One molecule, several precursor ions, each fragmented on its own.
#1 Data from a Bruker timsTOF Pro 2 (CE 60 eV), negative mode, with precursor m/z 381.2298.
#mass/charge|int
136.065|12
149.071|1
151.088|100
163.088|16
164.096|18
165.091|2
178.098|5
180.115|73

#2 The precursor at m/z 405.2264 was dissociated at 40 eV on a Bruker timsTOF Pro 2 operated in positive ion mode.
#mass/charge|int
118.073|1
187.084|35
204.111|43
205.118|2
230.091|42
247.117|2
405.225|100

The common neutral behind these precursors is 382.2371 from 381.2298 as [M-H]-, 382.2372 from 405.2264 as [M+Na]+.
FORMULA	C22H30N4O2
FRAGMENTS	from the [M-H]- precursor, 180.115 C9H14N3O-, 164.096 C9H12N2O-, 163.088 C9H11N2O-, 151.088 C8H11N2O-, 136.065 C7H8N2O-
SMILES	CCc1n[nH]c(=O)c(CNC(=O)NC2c3ccccc3CCCC2C)c1CC
